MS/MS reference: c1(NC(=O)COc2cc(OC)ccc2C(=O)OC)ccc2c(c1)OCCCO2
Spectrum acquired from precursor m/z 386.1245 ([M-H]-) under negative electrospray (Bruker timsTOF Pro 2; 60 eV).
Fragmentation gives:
BIG PEAKS (over 30%)	121.0291 [C7H5O2-] 136.0160 [C7H4O3-]
MID-SIZE PEAKS (5 to 30%)	108.0218 [C6H4O2-] 135.0066 [C7H3O3-] 135.0111 181.0495 [C9H9O4-] 181.0555
SMALL PEAKS (up to 5%)	92.0252 [C6H4O-] 93.0335 [C6H5O-] 120.0203 [C7H4O2-] 148.0185 166.0281
CCS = 197.9
